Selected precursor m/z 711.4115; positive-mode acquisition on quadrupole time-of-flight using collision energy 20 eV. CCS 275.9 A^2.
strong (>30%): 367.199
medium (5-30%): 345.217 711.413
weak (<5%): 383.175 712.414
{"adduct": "[2M+Na]+", "formula": "C20H28N2O3", "fragments": "367.199 C20H28N2NaO3+"}
